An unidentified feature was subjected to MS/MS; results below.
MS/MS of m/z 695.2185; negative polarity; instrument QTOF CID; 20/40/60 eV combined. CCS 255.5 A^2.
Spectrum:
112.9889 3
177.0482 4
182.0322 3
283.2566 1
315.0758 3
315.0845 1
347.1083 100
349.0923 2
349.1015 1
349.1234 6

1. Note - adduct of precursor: [2M-H]-
2. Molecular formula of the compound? C17H20N2O4S
3. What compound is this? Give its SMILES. COCCn1cc(NS(=O)(=O)c2ccc3c(c2)CCC3)ccc1=O
